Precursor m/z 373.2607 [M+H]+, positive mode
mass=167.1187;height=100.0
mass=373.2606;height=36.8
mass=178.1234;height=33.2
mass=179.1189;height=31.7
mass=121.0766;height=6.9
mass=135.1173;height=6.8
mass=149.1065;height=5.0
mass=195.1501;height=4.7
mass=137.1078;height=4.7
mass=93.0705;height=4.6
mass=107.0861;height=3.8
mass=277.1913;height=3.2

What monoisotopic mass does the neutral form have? 372.2525. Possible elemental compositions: C21H32N4O2 (+2.4 ppm), C11H30F2N10O2 (+3.5 ppm), C16H30F2N8 (-7.3 ppm); 24 CHNOPSFCl formulas within 10 ppm. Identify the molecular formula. C21H32N4O2. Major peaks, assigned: 179.1189 C10H15N2O+; 178.1234 C11H16NO+; 167.1187 C9H15N2O+. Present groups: urea; pyrrolidine; pyrazole. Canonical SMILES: CCn1nccc1C1OCCC1CNC(=O)N1CC2C3CCC(C3)C2(C)C1. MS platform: Bruker timsTOF Pro 2. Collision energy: stepped 20/40/60 eV. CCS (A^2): 190.9.
